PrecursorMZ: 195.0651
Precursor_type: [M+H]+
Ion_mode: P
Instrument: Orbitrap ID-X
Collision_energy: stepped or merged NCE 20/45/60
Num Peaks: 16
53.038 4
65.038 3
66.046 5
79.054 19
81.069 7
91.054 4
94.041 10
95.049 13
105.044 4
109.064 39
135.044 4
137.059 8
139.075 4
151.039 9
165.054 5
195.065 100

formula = C10H10O4
smiles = COc1cc2c(c(OC)c1)C(=O)OC2
name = 5,7-Dimethoxyphthalide
